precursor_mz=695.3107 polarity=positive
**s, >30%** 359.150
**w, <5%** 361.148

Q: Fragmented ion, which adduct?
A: [2M+Na]+
Q: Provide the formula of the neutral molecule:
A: C18H25ClN2O2
Q: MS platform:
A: Bruker timsTOF Pro 2
Q: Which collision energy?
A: 60 eV
Q: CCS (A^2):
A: 252.5
